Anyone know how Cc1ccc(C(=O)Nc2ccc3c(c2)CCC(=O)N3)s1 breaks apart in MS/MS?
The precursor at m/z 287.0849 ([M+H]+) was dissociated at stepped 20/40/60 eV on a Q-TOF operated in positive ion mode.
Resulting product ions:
strong (>30%): 125.006 [C6H5OS+] 287.085 [C15H15N2O2S+]
medium (5-30%): 97.011 [C5H5S+] 99.026 [C5H7S+] 127.002 133.076 [C8H9N2+] 161.071 [C9H9N2O+]
weak (<5%): 147.055 [C8H7N2O+] 189.066 [C10H9N2O2+]
